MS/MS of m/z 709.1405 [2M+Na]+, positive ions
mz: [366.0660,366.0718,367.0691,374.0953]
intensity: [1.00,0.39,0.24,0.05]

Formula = C17H11F2N3O3
Precursor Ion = C34H22F4N6NaO6+
Fragments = 366.0660 C17H11F2N3NaO3+
Instrument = Bruker timsTOF Pro 2
Collision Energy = 20 eV
